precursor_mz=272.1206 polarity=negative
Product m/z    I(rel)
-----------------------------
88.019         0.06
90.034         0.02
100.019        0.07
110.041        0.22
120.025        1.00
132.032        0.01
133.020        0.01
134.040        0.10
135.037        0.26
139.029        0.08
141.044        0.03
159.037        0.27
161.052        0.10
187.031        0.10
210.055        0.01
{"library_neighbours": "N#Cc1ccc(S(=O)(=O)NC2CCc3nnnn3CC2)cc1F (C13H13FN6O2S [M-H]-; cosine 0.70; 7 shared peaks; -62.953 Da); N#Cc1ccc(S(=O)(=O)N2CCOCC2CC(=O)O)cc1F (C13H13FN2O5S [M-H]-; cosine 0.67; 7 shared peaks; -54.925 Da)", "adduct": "[M-H]-", "neutral_mass": "273.1277", "formula": "C15H16FN3O", "fragments": "159.037 C9H4FN2-; 135.037 C7H4FN2-; 120.025 C7H3FN-", "groups": "amide, aniline nitrogen, nitrile, benzene ring, pyrrolidine, aryl fluoride", "smiles": "O=C(NC1CC1)C1CCCN1c1ccc(F)cc1C#N", "instrument": "Bruker timsTOF Pro 2", "collision_energy": "60 eV", "ccs": "162.9"}
